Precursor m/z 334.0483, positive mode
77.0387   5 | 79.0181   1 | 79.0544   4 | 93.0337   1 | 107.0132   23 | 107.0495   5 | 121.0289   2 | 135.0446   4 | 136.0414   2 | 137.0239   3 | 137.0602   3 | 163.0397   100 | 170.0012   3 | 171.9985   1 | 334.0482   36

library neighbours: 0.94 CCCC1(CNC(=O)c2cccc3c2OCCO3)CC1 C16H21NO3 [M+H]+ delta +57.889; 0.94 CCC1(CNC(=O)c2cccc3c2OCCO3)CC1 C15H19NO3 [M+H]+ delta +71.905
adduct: [M+H]+
formula: C16H12ClNO5
groups: amide, benzene ring, aryl chloride
smiles: O=C(Nc1cc2c(cc1Cl)OCO2)c1cccc2c1OCCO2
instrument: Bruker timsTOF Pro 2
collision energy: stepped 20/40/60 eV
ccs: 170.2
